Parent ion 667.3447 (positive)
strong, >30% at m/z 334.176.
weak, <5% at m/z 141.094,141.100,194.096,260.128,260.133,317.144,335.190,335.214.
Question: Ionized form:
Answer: [2M+H]+
Question: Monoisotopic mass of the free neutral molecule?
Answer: 333.1689
Question: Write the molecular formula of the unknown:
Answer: C17H23N3O4
Question: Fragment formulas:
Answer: 334.176 C17H24N3O4+
Question: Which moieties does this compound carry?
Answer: amide, benzene ring
Question: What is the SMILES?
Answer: NC(=O)CNC(=O)c1ccc(NC(=O)CCC2CCCCO2)cc1
Question: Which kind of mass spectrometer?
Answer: Bruker timsTOF Pro 2
Question: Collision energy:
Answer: 20 eV
Question: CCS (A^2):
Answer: 264.7
